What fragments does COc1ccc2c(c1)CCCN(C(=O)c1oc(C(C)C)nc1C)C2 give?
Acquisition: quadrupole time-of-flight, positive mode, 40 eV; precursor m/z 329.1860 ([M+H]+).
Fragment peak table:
84.045:255[C4H6NO+] 96.081:213[C6H10N+] 105.070:109[C8H9+] 124.076:999[C7H10NO+] 126.092:199[C7H12NO+] 135.081:887[C9H11O+] 139.100:99 146.073:126[C10H10O+] 147.079:135[C10H11O+] 152.071:601[C8H10NO2+] 159.081:101[C11H11O+] 161.095:448[C11H13O+] 169.098:156[C8H13N2O2+] 176.107:629[C11H14NO+] 181.098:103[C9H13N2O2+] 231.150:119 329.186:625[C19H25N2O3+]
CCS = 182.2
